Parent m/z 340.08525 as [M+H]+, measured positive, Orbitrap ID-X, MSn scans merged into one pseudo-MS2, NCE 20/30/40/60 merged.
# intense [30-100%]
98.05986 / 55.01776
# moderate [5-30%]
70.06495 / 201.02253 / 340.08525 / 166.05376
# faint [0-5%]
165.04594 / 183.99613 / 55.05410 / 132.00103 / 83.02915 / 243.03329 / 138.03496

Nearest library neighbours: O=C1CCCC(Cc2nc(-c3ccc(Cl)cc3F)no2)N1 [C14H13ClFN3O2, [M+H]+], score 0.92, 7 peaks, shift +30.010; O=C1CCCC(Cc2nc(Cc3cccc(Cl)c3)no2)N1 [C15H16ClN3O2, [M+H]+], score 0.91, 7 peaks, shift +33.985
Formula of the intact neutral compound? C15H15ClFN3O3
Which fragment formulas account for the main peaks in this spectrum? 201.02253 C8H7ClFN2O+, 165.04594 C8H6FN2O+, 98.05986 C5H8NO+, 70.06495 C4H8N+, 55.05410 C4H7+, 55.01776 C3H3O+
Best-matching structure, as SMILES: O=C1CCCC(Cc2nc(COc3ccc(Cl)c(F)c3)no2)N1
